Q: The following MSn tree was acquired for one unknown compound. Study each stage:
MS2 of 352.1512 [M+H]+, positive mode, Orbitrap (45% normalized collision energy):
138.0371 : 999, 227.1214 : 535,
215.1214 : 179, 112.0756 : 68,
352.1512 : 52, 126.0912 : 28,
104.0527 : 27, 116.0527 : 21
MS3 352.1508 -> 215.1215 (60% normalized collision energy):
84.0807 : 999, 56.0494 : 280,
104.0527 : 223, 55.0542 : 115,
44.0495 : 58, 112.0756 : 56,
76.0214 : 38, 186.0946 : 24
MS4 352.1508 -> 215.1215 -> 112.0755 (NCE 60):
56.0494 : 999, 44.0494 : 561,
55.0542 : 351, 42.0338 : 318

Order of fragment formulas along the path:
C17H26N3OS2+ -(C7H7NS)-> C10H19N2OS+ -(C4H9NS)-> C6H10NO+
{"formula": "C17H25N3OS2", "name": "4-[1-({4H,5H,6H-cyclopenta[d][1,3]thiazol-2-yl}methyl)piperidine-3-carbonyl]thiomorpholine", "smiles": "O=C(C1CCCN(Cc2nc3c(s2)CCC3)C1)N1CCSCC1"}
